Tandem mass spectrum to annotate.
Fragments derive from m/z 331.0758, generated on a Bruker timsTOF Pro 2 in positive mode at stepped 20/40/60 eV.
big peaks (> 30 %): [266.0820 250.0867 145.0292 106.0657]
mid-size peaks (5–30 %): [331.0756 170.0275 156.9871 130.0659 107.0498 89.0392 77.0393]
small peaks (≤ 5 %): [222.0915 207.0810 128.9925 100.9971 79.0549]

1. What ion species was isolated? [M+H]+
2. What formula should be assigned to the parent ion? C16H15N2O4S+
3. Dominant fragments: 250.0867 C16H12NO2+, 222.0915 C15H12NO+, 170.0275 C7H8NO2S+, 145.0292 C9H5O2+, 130.0659 C9H8N+, 106.0657 C7H8N+, 89.0392 C7H5+, 77.0393 C6H5+
4. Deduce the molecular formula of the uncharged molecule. C16H14N2O4S
5. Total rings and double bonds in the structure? 11
6. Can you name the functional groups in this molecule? amide; sulfonamide; benzene ring; furan
7. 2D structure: NS(=O)(=O)c1ccc(CNC(=O)c2cc3ccccc3o2)cc1
